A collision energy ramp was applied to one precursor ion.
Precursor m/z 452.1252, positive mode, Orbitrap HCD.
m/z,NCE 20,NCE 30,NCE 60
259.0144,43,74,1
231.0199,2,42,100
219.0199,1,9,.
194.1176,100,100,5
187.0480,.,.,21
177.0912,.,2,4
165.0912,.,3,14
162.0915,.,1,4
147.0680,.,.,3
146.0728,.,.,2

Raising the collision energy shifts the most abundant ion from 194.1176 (C11H16NO2+) to 231.0199 (C9H6F3N2S+).
Adduct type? [M+H]+. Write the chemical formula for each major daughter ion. 259.0144 C10H6F3N2OS+; 231.0199 C9H6F3N2S+; 194.1176 C11H16NO2+; 187.0480 C8H6F3N2+; 165.0912 C10H13O2+. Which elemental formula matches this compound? C21H20F3N3O3S. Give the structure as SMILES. COc1cc2c(cc1OC)CN(C(=O)CSc1nc(C)cc(C(F)(F)F)c1C#N)CC2.
